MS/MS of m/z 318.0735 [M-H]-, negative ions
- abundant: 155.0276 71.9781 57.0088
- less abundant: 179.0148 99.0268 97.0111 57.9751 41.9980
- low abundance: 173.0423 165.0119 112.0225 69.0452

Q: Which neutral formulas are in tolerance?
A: C12H13ClF3N5 (-1.2 ppm), C15H17N3OS2 (-1.7 ppm), C17H18ClNOS (+3.2 ppm), C8H14F4N5O2P (-4.2 ppm), C7H16ClF2N7OS (+4.4 ppm); 33 CHNOPSFCl formulas within 5 ppm
Q: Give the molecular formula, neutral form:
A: C15H17N3OS2
Q: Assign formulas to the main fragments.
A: 155.0276 C6H7N2OS-; 112.0225 C5H6NS-; 99.0268 C5H7S-; 97.0111 C5H5S-; 71.9781 CN2S-; 57.9751 CNS-; 57.0088 CHN2O-; 41.9980 CNO-
Q: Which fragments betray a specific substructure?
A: 41.9980 = cyanate
Q: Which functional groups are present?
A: amide, benzene ring, thiophene
Q: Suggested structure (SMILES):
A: N(C(=S)NNC(=O)c1csc(C)c1)C(C)c1ccccc1
Q: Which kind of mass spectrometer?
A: Orbitrap ID-X
Q: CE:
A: 60% (normalized)
